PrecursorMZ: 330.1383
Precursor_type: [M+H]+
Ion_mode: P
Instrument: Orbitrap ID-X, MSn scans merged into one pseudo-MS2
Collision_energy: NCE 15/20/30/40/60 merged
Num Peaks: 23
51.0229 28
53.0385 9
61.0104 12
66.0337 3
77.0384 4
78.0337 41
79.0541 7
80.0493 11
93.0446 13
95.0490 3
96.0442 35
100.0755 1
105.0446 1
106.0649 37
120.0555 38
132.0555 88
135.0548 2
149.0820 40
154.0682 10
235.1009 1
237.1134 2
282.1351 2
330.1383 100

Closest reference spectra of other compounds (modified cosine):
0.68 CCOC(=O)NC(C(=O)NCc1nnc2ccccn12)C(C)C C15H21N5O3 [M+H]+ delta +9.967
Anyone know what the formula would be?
C16H19N5OS
Structure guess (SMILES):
CSCCC(C(=O)NCc1nnc2ccccn12)n1cccc1
